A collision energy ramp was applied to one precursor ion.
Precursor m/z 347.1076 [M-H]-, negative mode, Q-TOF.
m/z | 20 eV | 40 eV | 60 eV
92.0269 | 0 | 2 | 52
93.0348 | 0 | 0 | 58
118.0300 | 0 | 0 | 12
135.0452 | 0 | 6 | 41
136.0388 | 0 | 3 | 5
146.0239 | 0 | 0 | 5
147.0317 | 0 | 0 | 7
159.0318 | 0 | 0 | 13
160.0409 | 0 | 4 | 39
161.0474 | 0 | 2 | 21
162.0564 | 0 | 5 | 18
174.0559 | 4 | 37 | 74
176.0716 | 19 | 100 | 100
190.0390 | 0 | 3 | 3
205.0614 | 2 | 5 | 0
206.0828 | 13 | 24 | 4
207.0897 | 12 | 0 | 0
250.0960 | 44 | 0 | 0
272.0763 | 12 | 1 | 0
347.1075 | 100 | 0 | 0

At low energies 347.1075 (C17H19N2O4S-) dominates the spectrum; 176.0716 (C10H10NO2-) does so at high energies.
Which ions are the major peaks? 272.0763 C15H14NO2S-, 250.0960 C12H14N2O4-, 207.0897 C11H13NO3-, 206.0828 C11H12NO3-, 176.0716 C10H10NO2-, 174.0559 C10H8NO2-, 135.0452 C8H7O2-, 118.0300 C7H4NO-. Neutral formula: C17H20N2O4S. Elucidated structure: COCC(C)(NC(=O)c1cccc(OCc2cccs2)c1)C(N)=O. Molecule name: 3-methoxy-2-methyl-2-({3-[(thiophen-2-yl)methoxy]phenyl}formamido)propanamide.
